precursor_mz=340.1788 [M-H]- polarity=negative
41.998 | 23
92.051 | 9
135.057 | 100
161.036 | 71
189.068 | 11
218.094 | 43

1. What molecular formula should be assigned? C18H23N5O2
2. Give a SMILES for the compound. CCn1cnc2c1CCN(C(C)C(=O)Nc1ccc(C(N)=O)cc1)C2
3. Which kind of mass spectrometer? Orbitrap ID-X
4. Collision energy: 45% (normalized)
